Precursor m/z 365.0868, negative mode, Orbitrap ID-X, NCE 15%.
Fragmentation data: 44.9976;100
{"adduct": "[M+HCOO]-", "candidate_formulas": "C15H11F3N4O (+0.3 ppm), C7H15F3N6O3S (+2.4 ppm), C12H18ClFN4OS (+3.8 ppm), C14H15F3O5 (+4.5 ppm); 38 CHNOPSFCl formulas within 5 ppm", "formula": "C15H11F3N4O", "smiles": "N#Cc1ncccc1N1CC(Oc2ccnc(C(F)(F)F)c2)C1"}
